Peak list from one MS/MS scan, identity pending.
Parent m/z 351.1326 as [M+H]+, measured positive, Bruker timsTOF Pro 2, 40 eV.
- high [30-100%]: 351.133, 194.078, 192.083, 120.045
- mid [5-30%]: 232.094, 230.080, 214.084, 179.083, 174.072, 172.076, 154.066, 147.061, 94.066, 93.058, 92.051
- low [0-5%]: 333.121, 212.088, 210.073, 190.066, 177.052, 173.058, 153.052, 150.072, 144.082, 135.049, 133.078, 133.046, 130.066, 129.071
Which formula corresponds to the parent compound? C18H17F3N2O2
Structure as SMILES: O=C(Cc1cccnc1)N1CC(O)CC1c1ccccc1C(F)(F)F
